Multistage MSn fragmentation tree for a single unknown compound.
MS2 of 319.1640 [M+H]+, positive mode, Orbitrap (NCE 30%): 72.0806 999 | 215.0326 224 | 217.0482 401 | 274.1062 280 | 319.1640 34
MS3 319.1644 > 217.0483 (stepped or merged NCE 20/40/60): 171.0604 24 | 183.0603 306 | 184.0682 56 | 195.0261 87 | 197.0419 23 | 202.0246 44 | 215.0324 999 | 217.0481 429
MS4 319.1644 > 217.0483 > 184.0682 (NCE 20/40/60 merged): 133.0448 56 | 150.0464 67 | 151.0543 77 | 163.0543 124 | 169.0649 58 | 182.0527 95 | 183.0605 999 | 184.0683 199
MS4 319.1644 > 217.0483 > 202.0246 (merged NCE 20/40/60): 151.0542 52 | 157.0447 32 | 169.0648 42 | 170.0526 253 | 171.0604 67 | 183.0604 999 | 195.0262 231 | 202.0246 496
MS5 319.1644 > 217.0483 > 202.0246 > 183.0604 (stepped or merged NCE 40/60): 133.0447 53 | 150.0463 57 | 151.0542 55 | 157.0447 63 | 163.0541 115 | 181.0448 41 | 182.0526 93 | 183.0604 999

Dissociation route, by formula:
C18H24FN2S+ -(C5H14N2)-> C13H10FS+ -(HS)-> C13H9F+
C18H24FN2S+ -(C5H14N2)-> C13H10FS+ -(CH3)-> C12H7FS+
Q: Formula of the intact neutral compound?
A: C18H23FN2S
Q: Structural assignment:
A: CN(C)CCN(C)Cc1ccccc1Sc1ccccc1F
